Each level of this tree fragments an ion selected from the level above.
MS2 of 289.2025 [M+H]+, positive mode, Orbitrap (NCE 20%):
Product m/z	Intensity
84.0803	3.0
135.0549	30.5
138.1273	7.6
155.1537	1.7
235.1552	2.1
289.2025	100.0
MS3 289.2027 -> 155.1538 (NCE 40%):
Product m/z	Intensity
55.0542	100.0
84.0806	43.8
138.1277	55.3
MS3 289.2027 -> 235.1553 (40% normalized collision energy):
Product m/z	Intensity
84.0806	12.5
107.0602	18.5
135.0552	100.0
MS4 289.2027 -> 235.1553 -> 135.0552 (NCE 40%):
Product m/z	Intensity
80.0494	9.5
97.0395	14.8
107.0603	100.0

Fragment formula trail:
C16H25N4O+ -(C7H6N2O)-> C9H19N2+
C16H25N4O+ -(C4H6)-> C12H19N4O+ -(C5H12N2)-> C7H7N2O+
{"formula": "C16H24N4O", "smiles": "O=C(CCc1cnccn1)NC1CCN(CC2CC2)CC1"}
